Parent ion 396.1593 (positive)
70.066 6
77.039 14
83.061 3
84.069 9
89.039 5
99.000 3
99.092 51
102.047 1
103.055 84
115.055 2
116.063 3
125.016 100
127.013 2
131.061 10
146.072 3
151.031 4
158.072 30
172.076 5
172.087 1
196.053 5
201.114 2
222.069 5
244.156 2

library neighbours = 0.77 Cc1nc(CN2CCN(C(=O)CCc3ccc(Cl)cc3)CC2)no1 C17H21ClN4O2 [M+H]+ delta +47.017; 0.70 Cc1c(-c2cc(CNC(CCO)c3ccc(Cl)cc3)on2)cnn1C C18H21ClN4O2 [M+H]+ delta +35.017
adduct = [M+H]+
formula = C21H22ClN5O
fragments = 125.016 C7H6Cl+, 103.055 C8H7+, 99.092 C5H11N2+
rdbe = 13
smiles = O=C(Cc1ccc(Cl)cc1)N1CCN(Cc2ncn(-c3ccccc3)n2)CC1
instrument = Bruker timsTOF Pro 2
collision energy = 60 eV
ccs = 199.3
